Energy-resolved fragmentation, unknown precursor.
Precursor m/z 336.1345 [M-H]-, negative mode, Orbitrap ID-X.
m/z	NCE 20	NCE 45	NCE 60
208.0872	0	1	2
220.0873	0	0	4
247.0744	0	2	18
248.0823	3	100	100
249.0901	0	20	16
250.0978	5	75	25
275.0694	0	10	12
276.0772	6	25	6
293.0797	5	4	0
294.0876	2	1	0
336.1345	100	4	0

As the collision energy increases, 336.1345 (C19H18N3O3-) gives way to 248.0823 (C15H10N3O-) as the dominant ion.
MS2 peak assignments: 276.0772 C16H10N3O2-, 250.0978 C15H12N3O-, 248.0823 C15H10N3O-
MolecularFormula: C19H19N3O3
Q: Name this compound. PROPAN-2-YL 4-[(4-HYDROXYPHENYL)AMINO]-7-METHYL-1,8-NAPHTHYRIDINE-3-CARBOXYLATE
Tentative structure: c12ncc(C(=O)OC(C)C)c(Nc3ccc(O)cc3)c1ccc(C)n2
